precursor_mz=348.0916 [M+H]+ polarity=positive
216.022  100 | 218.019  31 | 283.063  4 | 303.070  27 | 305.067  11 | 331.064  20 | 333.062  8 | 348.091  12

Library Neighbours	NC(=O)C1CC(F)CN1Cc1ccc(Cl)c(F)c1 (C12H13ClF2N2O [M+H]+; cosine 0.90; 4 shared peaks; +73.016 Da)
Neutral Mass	347.0837
Candidate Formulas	C17H15ClFN3O2 (+1.8 ppm), C9H19ClFN5O4S (+3.7 ppm), C14H21NO5S2 (-5.2 ppm), C10H11F6N5O2 (+7.6 ppm); 84 CHNOPSFCl formulas within 10 ppm
Formula	C17H15ClFN3O2
Precursor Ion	C17H16ClFN3O2+
Smiles	NC(=O)C1CC(F)CN1C(=O)c1cc(-c2ccccn2)ccc1Cl
Name	(2S,4R)-1-[2-chloro-5-(pyridin-2-yl)benzoyl]-4-fluoropyrrolidine-2-carboxamide
Instrument	Bruker timsTOF Pro 2
Collision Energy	20 eV
Ccs	172.7
